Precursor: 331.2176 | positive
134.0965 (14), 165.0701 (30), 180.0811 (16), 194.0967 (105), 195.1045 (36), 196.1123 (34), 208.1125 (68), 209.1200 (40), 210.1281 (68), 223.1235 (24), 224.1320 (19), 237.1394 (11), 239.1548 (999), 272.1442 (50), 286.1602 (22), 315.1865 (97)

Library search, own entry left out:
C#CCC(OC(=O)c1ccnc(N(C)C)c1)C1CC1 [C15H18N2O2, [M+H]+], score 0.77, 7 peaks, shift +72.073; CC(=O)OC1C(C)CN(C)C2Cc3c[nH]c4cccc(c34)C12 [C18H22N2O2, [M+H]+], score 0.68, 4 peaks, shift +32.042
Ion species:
[M+H]+
Formula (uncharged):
C23H26N2
What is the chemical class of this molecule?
Triphenyl compounds
Key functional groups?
aniline nitrogen, benzene ring
Connectivity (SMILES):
CN(C)c1ccc(C(c2ccccc2)c2ccc(N(C)C)cc2)cc1
What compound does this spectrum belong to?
Leucomalachite green
Instrument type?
Orbitrap ID-X
Energy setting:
NCE 60
